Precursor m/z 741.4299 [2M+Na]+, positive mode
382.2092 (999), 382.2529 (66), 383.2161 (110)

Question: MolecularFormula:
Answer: C20H29N3O3
Question: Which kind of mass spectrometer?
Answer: Bruker timsTOF Pro 2
Question: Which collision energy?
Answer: 40 eV
Question: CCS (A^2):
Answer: 271.5
